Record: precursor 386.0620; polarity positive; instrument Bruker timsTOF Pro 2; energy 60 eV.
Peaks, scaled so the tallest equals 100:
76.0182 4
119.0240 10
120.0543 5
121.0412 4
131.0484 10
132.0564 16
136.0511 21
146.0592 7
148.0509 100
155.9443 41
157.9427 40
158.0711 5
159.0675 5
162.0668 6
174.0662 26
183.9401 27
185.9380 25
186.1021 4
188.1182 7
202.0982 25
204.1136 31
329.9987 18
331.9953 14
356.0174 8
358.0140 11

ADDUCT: [M+H]+
NEUTRAL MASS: 385.0538
FORMULA: C17H16BrN5O
RDBE: 12
GROUPS: aniline nitrogen; pyridine; piperidine; aryl bromide
SMILES: Brc1cncc(-c2nc(-c3ccc(N4CCCCC4)nc3)no2)c1
